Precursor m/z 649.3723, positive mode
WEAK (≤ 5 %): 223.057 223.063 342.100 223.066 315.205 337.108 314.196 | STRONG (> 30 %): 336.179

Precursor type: [2M+Na]+
What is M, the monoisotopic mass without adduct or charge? 313.1903
Q: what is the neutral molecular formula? C17H23N5O
What's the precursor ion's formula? C34H46N10NaO2+
Give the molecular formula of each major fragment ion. 336.179 C17H23N5NaO+
Substructures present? urea, pyridine, piperidine, pyrazole
Q: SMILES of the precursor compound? CCC1CCCN(C(=O)NCc2ccnc(-n3cccn3)c2)C1
Library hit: 3-ethyl-N-{[2-(1H-pyrazol-1-yl)pyridin-4-yl]methyl}piperidine-1-carboxamide
Instrument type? Bruker timsTOF Pro 2
CE: 40 eV
CCS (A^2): 243.0
